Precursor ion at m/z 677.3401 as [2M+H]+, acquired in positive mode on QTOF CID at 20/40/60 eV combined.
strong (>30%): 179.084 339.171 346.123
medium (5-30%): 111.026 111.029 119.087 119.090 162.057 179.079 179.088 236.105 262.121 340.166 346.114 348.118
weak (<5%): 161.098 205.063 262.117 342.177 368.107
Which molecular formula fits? C17H26N2O3S
What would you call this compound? {1-[3-(2,4-dimethylphenyl)propanoyl]piperidin-4-yl}methanesulfonamide
Predicted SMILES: Cc1ccc(CCC(=O)N2CCC(CS(N)(=O)=O)CC2)c(C)c1
